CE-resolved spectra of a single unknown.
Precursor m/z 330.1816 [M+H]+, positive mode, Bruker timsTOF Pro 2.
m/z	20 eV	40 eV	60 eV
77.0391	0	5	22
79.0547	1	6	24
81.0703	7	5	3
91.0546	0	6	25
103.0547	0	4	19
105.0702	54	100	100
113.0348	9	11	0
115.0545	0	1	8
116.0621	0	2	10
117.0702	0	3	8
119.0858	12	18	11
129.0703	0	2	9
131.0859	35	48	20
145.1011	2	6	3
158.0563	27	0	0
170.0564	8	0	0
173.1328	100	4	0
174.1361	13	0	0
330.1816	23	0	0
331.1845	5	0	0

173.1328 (C13H17+) dominates at low energy and 105.0702 (C8H9+) at high energy.
- What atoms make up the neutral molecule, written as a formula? C18H23N3O3
- Canonical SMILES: Cc1nn(CC(=O)N2CCCC(C)C2c2ccc(C)cc2)c(=O)o1
